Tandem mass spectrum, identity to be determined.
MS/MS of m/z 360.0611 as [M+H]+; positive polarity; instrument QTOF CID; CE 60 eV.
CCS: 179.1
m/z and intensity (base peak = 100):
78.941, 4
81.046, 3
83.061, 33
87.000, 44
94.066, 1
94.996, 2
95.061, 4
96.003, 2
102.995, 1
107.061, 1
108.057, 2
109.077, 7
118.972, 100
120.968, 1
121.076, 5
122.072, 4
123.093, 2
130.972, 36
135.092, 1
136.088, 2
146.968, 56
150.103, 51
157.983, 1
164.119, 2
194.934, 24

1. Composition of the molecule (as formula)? C14H18ClN3O2S2
2. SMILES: Cc1cc(S(=O)(=O)N2CCCCC2c2ccnn2C)sc1Cl
3. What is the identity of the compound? 1-[(5-chloro-4-methylthiophen-2-yl)sulfonyl]-2-(1-methyl-1H-pyrazol-5-yl)piperidine
